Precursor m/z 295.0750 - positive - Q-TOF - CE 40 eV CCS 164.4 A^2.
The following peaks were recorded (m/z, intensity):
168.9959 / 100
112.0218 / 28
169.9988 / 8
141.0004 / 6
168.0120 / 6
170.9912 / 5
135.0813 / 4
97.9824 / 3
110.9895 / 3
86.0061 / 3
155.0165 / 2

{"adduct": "[M+H-CH3OH]+", "formula": "C14H18N2O5S", "smiles": "COC(=O)c1ccc(C(=O)NC2CCCN(C(=O)OC)C2)s1"}
